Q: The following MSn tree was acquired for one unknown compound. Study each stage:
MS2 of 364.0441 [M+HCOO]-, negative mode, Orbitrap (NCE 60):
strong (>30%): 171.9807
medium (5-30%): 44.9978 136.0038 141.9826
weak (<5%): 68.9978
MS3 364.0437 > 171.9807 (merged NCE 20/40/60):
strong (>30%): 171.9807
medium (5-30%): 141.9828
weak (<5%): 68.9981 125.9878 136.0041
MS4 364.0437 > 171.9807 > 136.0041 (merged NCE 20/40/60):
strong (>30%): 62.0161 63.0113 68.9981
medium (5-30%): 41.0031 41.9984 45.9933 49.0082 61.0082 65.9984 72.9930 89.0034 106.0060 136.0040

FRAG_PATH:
C13H15ClNO9- -(C7H12O6)-> C6H3ClNO3- -(ClH)-> C6H2NO3-
Suggest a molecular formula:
C12H14ClNO7
Write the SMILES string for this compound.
CC1OC(Oc2ccc([N+](=O)[O-])cc2Cl)C(O)C(O)C1O
